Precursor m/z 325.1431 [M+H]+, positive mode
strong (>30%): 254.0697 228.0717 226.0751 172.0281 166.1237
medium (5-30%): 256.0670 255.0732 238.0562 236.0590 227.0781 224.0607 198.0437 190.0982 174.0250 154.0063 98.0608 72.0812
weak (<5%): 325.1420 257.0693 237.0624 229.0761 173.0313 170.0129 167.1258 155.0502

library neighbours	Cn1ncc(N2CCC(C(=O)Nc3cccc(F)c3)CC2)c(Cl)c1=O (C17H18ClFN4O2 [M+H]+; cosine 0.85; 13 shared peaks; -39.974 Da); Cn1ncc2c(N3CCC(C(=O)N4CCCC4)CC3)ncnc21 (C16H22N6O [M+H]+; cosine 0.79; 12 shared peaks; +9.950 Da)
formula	C15H21ClN4O2
fragments	254.0697 C11H13ClN3O2+; 236.0590 C11H11ClN3O+; 226.0751 C10H13ClN3O+; 198.0437 C8H9ClN3O+; 190.0982 C10H12N3O+; 172.0281 C6H7ClN3O+; 166.1237 C10H16NO+; 72.0812 C4H10N+
neutral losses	C4H9N (pyrrolidine) to 254.0697
groups	amide; piperidine; pyrrolidine; aryl chloride
smiles	Cn1ncc(N2CCC(C(=O)N3CCCC3)CC2)c(Cl)c1=O
instrument	Bruker timsTOF Pro 2
collision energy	40 eV
ccs	172.6
